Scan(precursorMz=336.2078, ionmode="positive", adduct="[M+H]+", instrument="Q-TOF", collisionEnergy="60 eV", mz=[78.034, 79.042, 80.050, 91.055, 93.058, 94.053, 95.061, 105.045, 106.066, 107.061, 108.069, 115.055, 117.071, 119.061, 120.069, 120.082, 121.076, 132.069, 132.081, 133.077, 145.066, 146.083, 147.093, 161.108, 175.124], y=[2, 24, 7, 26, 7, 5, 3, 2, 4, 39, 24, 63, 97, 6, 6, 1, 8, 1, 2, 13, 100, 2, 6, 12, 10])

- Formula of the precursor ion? C21H26N3O+
- Which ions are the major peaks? 145.066 C10H9O+; 117.071 C9H9+; 115.055 C9H7+; 107.061 C6H7N2+; 91.055 C7H7+
- What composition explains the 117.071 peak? C9H9+
- Are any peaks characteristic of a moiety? 91.055 = benzyl/tropylium
- what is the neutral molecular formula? C21H25N3O
- What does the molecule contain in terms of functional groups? amide, aniline nitrogen, benzene ring, pyridine, piperidine
- Predicted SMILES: O=C(NCC1CCN(c2ccncc2)CC1)c1ccc2c(c1)CCC2
